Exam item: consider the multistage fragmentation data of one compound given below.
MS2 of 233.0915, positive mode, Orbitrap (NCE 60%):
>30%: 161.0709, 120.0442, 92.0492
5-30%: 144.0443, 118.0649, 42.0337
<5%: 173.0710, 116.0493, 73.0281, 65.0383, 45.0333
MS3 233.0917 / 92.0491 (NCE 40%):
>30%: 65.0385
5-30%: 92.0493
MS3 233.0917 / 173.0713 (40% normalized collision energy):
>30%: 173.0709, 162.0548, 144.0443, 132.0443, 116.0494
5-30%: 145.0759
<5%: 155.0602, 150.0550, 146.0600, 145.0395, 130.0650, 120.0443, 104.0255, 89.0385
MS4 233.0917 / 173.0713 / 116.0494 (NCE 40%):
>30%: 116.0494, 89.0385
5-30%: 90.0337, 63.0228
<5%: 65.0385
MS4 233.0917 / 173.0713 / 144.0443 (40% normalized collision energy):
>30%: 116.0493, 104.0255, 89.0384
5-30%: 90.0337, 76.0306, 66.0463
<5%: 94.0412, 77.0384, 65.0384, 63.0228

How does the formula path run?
C12H13N2O3+, minus C2H4O2 gives C10H9N2O+, minus C2H3NO gives C8H6N+
C12H13N2O3+, minus C2H4O2 gives C10H9N2O+, minus CH3N gives C9H6NO+
By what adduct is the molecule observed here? [M+H]+. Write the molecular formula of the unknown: C12H12N2O3. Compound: 3-(2-METHYL-4-OXO-4H-QUINAZOLIN-3-YL)-PROPIONIC ACID. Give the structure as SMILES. Cc1nc2ccccc2c(=O)n1CCC(=O)O.
